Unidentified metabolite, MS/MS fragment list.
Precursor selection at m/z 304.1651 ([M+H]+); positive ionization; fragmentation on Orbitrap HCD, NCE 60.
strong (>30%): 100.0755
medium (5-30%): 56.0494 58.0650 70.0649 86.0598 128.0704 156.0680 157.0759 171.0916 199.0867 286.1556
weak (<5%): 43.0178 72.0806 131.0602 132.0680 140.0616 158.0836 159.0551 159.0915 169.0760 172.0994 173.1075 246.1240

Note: [M+H]+ assumed; M = 304.1651 - 1.0073 = 303.1578 Da.
5 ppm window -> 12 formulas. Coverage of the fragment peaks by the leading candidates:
C16H21N3O3 -1.5 ppm, 100%
C10H22N7O2P +1.9 ppm, 89%
C9H18FN9O2 +3.5 ppm, 93%
C9H21N9OS -3.8 ppm, 70%
Note: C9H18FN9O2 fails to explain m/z 286.1556, but C16H21N3O3 accounts for it as C16H20N3O2+.
Fragment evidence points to C16H21N3O3; deviation -1.5 ppm, 8 rings plus double bonds.
Peak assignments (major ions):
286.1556 C16H20N3O2+, loss of water (H2O)
199.0867 C12H11N2O+, loss of C4H11NO2
171.0916 C11H11N2+, loss of C5H11NO3
157.0759 C10H9N2+, loss of C6H13NO3
100.0755 C5H10NO+, loss of C11H12N2O2; methylene-morpholinium
86.0598 C4H8NO+, loss of C12H14N2O2
70.0649 C4H8N+, loss of C12H14N2O3
Confirmed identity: 2-[2-(1-hydroxypropyl)-1H-benzimidazol-1-yl]-1-(morpholin-4-yl)ethanone, C16H21N3O3, CCC(O)c1nc2ccccc2n1CC(=O)N1CCOCC1
